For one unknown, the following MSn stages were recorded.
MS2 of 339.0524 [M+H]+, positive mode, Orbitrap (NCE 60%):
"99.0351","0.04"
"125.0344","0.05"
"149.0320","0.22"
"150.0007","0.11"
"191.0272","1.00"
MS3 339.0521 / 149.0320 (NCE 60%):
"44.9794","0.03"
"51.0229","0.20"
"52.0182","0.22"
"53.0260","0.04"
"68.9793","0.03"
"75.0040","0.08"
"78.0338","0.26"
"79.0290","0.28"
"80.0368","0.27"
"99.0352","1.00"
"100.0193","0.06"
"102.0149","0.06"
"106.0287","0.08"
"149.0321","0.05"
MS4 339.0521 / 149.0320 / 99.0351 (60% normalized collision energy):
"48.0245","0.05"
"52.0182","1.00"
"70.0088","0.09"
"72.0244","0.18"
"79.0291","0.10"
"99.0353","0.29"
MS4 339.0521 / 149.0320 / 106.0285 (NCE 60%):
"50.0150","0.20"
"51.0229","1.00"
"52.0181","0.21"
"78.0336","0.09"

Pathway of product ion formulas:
C14H10F3N4OS+, minus C9H6N2OS gives C5H4F3N2+, minus CF2 gives C4H4FN2+
{"formula": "C14H9F3N4OS", "smiles": "Cc1nc2cc(NC(=O)c3nccc(C(F)(F)F)n3)ccc2s1", "name": "N-(2-methyl-1,3-benzothiazol-5-yl)-4-(trifluoromethyl)pyrimidine-2-carboxamide"}
